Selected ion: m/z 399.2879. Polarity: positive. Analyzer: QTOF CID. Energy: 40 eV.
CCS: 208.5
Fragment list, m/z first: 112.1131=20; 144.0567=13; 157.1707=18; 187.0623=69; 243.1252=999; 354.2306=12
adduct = [M+H]+
formula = C22H34N6O
fragments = 243.1252 C13H15N4O+, 187.0623 C9H7N4O+
groups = tertiary amine, urea, pyridine, pyrazole
smiles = CN(C)CCN(C(=O)Nc1cc(C(C)(C)C)nn1-c1ccccn1)C1CCCC1
